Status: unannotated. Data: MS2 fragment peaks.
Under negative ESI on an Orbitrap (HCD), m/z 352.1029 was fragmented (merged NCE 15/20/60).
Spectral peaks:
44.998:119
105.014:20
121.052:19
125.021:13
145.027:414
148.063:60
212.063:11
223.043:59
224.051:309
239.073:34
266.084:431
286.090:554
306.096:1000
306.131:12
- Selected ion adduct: [M+HCOO]-
- what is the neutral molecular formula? C14H12F3N5
- Deduced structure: Fc1c(F)ccc(CCNc2ncnc3c2cnn3C)c1F
